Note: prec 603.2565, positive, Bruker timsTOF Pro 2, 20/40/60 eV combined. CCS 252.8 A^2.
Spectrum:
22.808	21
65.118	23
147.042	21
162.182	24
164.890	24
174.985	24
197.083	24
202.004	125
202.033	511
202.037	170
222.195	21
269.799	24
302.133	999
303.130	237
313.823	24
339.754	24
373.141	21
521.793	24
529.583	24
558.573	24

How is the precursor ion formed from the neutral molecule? [2M+H]+
Write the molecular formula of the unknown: C16H19N3OS
Which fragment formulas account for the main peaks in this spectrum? 302.133 C16H20N3OS+, 202.033 C11H8NOS+
Which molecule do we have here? 1-methyl-4-[4-(4-methyl-1,3-thiazol-2-yl)benzoyl]piperazine
Connectivity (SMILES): Cc1csc(-c2ccc(C(=O)N3CCN(C)CC3)cc2)n1
